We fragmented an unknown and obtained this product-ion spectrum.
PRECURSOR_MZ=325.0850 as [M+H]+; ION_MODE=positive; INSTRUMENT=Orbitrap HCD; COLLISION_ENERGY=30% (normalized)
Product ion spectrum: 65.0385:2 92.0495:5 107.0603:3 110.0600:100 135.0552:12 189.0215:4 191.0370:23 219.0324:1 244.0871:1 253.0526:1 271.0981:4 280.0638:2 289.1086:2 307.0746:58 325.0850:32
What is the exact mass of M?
324.0778
Suggest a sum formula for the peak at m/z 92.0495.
C6H6N+
Write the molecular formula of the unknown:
C17H13ClN4O
Candidate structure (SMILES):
O=C(NCc1ccccn1)c1ccnc(-c2ccc(Cl)cc2)n1
